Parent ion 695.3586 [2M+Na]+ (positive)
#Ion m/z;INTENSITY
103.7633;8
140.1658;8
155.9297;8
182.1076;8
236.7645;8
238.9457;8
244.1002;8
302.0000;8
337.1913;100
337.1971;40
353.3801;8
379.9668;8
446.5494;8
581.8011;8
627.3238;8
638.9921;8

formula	C18H25FN2O3
precursor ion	C36H50F2N4NaO6+
instrument	Bruker timsTOF Pro 2
collision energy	20 eV
ccs	252.1
